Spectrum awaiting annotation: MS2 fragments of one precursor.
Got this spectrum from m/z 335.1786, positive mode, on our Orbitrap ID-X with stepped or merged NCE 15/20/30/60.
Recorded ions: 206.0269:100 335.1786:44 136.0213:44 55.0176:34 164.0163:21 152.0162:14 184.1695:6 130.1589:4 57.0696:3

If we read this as [M+H]+, the neutral should be 335.1786 - 1.0073 = 334.1713 Da.
5 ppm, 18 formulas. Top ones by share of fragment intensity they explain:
C10H22N8O5 0.0 ppm, 72%
C18H26N2O2S -0.5 ppm, 100%
C12H25F3N2O5 -0.7 ppm, 57%
C16H20F2N6 -1.3 ppm, 47%
C11H26N8S2 -2.6 ppm, 47%
In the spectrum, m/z 136.0213 is attributed to C7H6NS+ from C18H26N2O2S, which C10H22N8O5 cannot reproduce.
Chosen: C18H26N2O2S. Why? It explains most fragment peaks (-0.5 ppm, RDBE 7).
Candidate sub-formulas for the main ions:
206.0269 C10H8NO2S+, loss of C8H19N
184.1695 C11H22NO+, loss of C7H5NOS
164.0163 C8H6NOS+, loss of C10H21NO
152.0162 C7H6NOS+, loss of C11H21NO
136.0213 C7H6NS+, loss of C11H21NO2
130.1589 C8H20N+, loss of C10H7NO2S
55.0176 C3H3O+, loss of C15H24N2OS
Structural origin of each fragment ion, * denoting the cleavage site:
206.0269 *C(=O)CCn1c(=O)sc2ccccc21
184.1695 *CCC(=O)N(CCCC)CCCC
164.0163 *Cn1c(=O)sc2ccccc21
152.0162 *n1c(=O)sc2ccccc21
This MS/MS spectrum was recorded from CCCCN(CCCC)C(=O)CCn1c(=O)sc2ccccc21, which has the formula C18H26N2O2S.
